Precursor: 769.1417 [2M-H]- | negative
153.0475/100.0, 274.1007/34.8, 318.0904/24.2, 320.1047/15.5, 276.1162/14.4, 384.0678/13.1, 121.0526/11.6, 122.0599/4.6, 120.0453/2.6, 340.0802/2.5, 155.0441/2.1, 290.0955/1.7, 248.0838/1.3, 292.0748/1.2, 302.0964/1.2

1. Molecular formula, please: C17H20ClNO5S
2. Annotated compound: 2-[2-(3-chlorophenyl)-2-methylpropanoyl]-5,5-dioxo-5lambda6-thia-2-azaspiro[3.4]octane-8-carboxylic acid
3. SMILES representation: CC(C)(C(=O)N1CC2(C1)C(C(=O)O)CCS2(=O)=O)c1cccc(Cl)c1
4. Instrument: Bruker timsTOF Pro 2
5. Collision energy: 60 eV
6. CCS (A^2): 260.9
